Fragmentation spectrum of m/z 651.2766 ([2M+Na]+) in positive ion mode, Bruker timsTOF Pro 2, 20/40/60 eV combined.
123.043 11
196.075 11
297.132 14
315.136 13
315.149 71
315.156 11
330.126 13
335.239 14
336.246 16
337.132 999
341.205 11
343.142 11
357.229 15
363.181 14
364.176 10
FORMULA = C18H19FN2O2
SMILES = Cc1cccc(-c2cncc(C(=O)N3CC(F)CC3CO)c2)c1
